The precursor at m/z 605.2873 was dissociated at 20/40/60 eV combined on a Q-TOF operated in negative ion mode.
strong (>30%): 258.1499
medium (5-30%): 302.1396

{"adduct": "[2M-H]-", "formula": "C17H21NO4", "rdbe": "8", "smiles": "O=C(O)Cc1ccc(NC(=O)C2CC2C2CCOCC2)cc1"}
